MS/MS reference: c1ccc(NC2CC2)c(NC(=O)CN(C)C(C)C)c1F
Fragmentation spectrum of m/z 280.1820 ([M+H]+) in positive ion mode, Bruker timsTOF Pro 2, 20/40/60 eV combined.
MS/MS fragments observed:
high (30-100%): 86.0968 [C5H12N+] | mid (5-30%): 167.0982 [C9H12FN2+], 262.1721 [C15H21FN3+], 280.1827 [C15H23FN3O+] | low (0-5%): 114.0916 [C6H12NO+], 137.0514 [C7H6FN2+], 179.0981 [C10H12FN2+], 189.0830 [C11H10FN2+], 220.1244 [C12H15FN3+]
CCS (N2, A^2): 166.0
